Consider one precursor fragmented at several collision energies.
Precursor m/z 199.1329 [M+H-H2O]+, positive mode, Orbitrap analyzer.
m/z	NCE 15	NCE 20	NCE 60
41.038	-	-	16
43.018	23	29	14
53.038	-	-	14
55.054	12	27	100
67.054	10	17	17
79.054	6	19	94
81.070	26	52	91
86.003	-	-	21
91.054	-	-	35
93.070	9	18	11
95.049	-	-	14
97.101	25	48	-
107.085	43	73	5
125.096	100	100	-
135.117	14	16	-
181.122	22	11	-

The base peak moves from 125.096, C8H13O+, at the lowest energy to 55.054, C4H7+, at the highest.
1. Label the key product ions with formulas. 181.122 C11H17O2+; 135.117 C10H15+; 125.096 C8H13O+; 107.085 C8H11+; 97.101 C7H13+; 95.049 C6H7O+; 93.070 C7H9+; 91.054 C7H7+
2. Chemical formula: C11H20O4
3. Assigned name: Homononactinic acid
4. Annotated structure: C(C)C(O)CC1CCC(C(C)C(=O)O)O1
